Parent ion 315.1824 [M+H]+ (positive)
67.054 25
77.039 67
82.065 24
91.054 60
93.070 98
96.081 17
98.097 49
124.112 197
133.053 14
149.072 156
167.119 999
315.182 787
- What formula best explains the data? C17H22N4O2
- Inferred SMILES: C1C(Nc2nnc(-c3ccc(OC)cc3)o2)CC2CCC1N2C
- Instrument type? Bruker timsTOF Pro 2
- Which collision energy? stepped 20/40/60 eV
- CCS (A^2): 184.1
